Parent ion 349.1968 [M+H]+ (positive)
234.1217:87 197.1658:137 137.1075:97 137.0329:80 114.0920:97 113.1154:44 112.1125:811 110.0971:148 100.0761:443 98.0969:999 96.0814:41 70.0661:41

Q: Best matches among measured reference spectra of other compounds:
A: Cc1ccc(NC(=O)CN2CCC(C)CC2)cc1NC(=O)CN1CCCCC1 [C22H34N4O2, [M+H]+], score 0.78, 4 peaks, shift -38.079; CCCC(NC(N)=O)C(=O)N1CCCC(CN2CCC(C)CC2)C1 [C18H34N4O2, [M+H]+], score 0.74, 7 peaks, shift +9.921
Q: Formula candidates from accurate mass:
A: C18H33ClO2S (+1.6 ppm), C14H23F3N6O (+2.8 ppm), C17H22F2N6 (+6.1 ppm), C15H28F4O4 (-8.2 ppm); 38 CHNOPSFCl formulas within 10 ppm
Q: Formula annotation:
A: C14H23F3N6O
Q: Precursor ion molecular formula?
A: C14H24F3N6O+
Q: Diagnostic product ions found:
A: 100.0761 = methylene-morpholinium
Q: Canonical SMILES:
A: FC(F)(F)Cn1nnnc1CN1CCCCC1CN1CCOCC1
Q: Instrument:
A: Bruker timsTOF Pro 2
Q: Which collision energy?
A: 40 eV
Q: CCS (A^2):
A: 173.9
